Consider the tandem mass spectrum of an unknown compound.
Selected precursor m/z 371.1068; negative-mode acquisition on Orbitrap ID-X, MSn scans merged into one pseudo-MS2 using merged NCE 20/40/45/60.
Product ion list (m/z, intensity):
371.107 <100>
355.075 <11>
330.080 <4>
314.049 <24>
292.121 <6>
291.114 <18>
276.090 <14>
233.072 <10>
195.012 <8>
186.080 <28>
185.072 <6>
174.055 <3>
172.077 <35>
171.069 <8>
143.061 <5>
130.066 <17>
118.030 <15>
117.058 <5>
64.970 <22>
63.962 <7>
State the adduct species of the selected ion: [M-H]-. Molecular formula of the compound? C19H20N2O4S. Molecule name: 4-(3,5-DIMETHYL-1,2-OXAZOL-4-YL)-N-[(4-METHOXYPHENYL)METHYL]BENZENE-1-SULFONAMIDE. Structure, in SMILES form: c1cc(S(=O)(=O)NCc2ccc(OC)cc2)ccc1-c1c(C)noc1C.
